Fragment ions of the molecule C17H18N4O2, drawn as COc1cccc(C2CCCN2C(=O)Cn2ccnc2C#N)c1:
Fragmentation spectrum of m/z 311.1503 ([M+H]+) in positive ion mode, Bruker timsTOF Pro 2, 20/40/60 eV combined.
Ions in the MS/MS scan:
strong (>30%): 70.0661 [C4H8N+] 121.0653 [C8H9O+] 218.1183 [C13H16NO2+] 311.1510 [C17H19N4O2+]
medium (5-30%): 77.0394 [C6H5+] 91.0548 [C7H7+] 131.0500 [C9H7O+] 146.0727 [C8H8N3+] 161.0970 [C11H13O+] 190.1238 [C12H16NO+] 203.0938 [C10H11N4O+]
weak (<5%): 134.0366 [C6H4N3O+]
CCS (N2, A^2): 176.1
